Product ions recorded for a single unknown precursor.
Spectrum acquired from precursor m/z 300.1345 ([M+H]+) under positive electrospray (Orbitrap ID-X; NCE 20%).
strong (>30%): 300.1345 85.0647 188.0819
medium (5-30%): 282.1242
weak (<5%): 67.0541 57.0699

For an [M+H]+ ion, the uncharged species has mass 300.1345 - 1.0073 = 299.1272 Da.
Even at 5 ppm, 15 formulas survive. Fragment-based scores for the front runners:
C8H19ClFN7O2 -0.2 ppm, 100%
C16H17N3O3 +0.8 ppm, 100%
C9H23ClN5O2P -1.9 ppm, 100%
C8H21N5O5S +3.0 ppm, 100%
C12H21F3NO2P +3.4 ppm, 100%
Tied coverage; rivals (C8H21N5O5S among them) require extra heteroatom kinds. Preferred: C16H17N3O3, +0.8 ppm, RDBE 10.
Fragment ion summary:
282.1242 C16H16N3O2+, loss of water (H2O)
188.0819 C10H10N3O+, loss of C6H8O2
85.0647 C5H9O+, loss of C11H9N3O2
These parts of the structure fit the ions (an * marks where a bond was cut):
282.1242 *CCCCC(*)C(=O)Nc1ncc(Oc2ccccc2)cn1
188.0819 *Nc1ncc(Oc2ccccc2)cn1
85.0647 *C1CCCCO1
Matched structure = N-(5-phenoxypyrimidin-2-yl)oxane-2-carboxamide, C16H17N3O3, O=C(Nc1ncc(Oc2ccccc2)cn1)C1CCCCO1
